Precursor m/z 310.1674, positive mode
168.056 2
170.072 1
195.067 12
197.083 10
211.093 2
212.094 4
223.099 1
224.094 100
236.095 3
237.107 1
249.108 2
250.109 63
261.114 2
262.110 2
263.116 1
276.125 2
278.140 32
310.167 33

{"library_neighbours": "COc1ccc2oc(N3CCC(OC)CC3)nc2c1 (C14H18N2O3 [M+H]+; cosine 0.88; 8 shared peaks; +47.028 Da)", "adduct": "[M+H]+", "formula": "C17H19N5O", "precursor_ion": "C17H20N5O+", "smiles": "COC1CCN(c2ncnc3c2ncn3-c2ccccc2)CC1", "instrument": "Bruker timsTOF Pro 2", "collision_energy": "40 eV"}
